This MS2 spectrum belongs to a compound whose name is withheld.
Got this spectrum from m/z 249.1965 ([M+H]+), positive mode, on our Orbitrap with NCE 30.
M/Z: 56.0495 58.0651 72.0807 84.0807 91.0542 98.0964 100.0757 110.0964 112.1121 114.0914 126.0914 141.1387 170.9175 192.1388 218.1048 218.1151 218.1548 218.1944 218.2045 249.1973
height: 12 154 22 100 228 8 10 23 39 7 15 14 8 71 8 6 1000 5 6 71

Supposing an [M+H]+ ion, M works out to 249.1965 - 1.0073 = 248.1892 Da.
Filtering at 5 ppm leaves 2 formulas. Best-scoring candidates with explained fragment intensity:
C15H24N2O +1.5 ppm, 98%
C12H25FN2O2 -3.2 ppm, 79%
Fragment-based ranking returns C15H24N2O; error = +1.5 ppm, RDBE = 5.
My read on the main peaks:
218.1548 C14H20NO+, loss of methylamine (CH5N)
192.1388 C12H18NO+, loss of C3H7N
91.0542 C7H7+, loss of C8H18N2O; benzyl/tropylium
84.0807 C5H10N+, loss of C10H15NO; tetrahydropyridinium (piperidine type)
58.0651 C3H8N+, loss of C12H17NO
The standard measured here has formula C15H24N2O and structure CNCCN1CCC(OCc2ccccc2)CC1.
